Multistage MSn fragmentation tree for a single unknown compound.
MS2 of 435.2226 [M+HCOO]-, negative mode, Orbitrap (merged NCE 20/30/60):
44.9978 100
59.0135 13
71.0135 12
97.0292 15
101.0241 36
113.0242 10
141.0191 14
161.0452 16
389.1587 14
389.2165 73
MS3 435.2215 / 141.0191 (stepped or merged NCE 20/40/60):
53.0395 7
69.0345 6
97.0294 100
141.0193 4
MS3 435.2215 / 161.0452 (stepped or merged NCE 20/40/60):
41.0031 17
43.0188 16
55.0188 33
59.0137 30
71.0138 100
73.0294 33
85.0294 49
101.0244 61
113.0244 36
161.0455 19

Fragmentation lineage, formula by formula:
C20H35O10-, minus C14H30O6 gives C6H5O4-
C20H35O10-, minus C14H26O5 gives C6H9O5-
{"formula": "C19H34O8", "smiles": "CC(O)C=CC1C(C)C(OC2OC(CO)C(O)C(O)C2O)C(O)CC1(C)C"}
